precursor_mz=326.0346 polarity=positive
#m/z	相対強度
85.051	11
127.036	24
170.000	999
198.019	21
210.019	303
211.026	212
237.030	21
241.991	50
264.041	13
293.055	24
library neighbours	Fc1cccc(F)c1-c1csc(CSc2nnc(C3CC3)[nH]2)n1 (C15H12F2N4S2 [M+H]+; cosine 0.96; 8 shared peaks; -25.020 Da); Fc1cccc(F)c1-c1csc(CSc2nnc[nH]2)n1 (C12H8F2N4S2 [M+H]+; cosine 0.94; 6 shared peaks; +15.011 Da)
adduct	[M+H]+
formula	C12H9F2N5S2
fragments	241.991 C10H6F2NS2+, 211.026 C10H7F2NS+, 210.019 C10H6F2NS+
smiles	c1(SCc2nc(-c3c(F)cccc3F)cs2)nnc(N)[nH]1
instrument	Bruker timsTOF Pro 2
collision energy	40 eV
ccs	164.5
